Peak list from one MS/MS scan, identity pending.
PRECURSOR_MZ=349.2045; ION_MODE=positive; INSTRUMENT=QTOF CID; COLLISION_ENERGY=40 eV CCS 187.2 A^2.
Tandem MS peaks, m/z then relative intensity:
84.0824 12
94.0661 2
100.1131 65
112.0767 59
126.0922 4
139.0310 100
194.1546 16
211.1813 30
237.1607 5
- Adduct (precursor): [M+H]+
- Write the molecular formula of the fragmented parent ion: C18H26FN4O2+
- Deduce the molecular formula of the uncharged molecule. C18H25FN4O2
- Degrees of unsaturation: 8
- Substructure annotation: amide, urea, pyridine, piperidine, aryl fluoride
- Connectivity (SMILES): n1ccc(NC(=O)N2CCC(C(=O)N3CCC(C)CC3)CC2)c(F)c1
